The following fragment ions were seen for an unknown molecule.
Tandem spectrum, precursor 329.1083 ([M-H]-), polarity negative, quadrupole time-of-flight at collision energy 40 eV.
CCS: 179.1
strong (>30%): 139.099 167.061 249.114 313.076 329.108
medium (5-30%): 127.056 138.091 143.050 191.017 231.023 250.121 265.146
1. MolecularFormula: C16H18N4O2S
2. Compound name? N-[1-methyl-3-(propan-2-yl)-1H-1,2,4-triazol-5-yl]naphthalene-2-sulfonamide
3. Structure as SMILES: CC(C)c1nc(NS(=O)(=O)c2ccc3ccccc3c2)n(C)n1
